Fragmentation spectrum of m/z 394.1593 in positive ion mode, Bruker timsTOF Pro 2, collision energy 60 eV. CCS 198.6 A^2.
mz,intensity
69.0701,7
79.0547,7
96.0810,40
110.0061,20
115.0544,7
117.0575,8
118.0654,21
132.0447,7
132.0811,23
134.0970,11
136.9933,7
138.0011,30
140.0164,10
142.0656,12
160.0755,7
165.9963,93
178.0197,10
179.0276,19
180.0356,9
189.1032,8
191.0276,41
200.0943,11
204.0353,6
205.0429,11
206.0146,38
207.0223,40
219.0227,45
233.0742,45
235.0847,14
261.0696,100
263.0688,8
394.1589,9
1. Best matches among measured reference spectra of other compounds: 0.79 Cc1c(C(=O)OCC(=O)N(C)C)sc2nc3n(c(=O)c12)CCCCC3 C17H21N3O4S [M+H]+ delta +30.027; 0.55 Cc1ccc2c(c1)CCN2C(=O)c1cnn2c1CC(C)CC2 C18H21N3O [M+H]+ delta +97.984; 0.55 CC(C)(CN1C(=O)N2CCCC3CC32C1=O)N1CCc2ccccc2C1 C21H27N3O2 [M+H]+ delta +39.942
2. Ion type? [M+H]+
3. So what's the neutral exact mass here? 393.1511
4. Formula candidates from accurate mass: C17H26F3N3S2 (0.0 ppm), C22H23N3O2S (+2.4 ppm), C16H25ClF5NO2 (+6.7 ppm), C13H24ClF4N5O2 (-8.8 ppm); 117 CHNOPSFCl formulas within 10 ppm
5. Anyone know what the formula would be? C22H23N3O2S
6. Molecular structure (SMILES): Cc1c(C(=O)N2c3ccccc3CC2C)sc2nc3n(c(=O)c12)CCCCC3
